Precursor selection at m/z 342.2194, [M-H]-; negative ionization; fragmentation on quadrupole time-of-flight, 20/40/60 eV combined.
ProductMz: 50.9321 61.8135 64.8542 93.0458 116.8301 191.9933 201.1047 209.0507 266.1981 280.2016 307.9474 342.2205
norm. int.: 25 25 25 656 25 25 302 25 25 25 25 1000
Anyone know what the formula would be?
C20H29N3O2
What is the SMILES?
O=C(CC1CCCCC1)NC1CCC(C(=O)Nc2ccncc2)CC1
